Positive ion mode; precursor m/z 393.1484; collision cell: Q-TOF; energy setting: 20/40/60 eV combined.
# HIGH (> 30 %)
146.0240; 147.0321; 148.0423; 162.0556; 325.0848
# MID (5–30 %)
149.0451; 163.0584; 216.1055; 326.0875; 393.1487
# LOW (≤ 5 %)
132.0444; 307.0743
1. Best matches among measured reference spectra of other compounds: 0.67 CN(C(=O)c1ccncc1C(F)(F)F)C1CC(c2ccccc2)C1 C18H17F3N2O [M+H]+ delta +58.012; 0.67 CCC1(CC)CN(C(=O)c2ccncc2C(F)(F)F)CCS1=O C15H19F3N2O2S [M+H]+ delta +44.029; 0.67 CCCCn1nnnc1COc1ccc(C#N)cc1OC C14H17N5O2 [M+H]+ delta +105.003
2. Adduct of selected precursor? [M+H]+
3. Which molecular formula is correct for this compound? C19H24N2O5S
4. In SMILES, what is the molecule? COc1cc(C#N)ccc1OCC(=O)N(C1CCCC1)C1CCS(=O)(=O)C1
5. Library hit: 2-(4-cyano-2-methoxyphenoxy)-N-cyclopentyl-N-(1,1-dioxo-1lambda6-thiolan-3-yl)acetamide
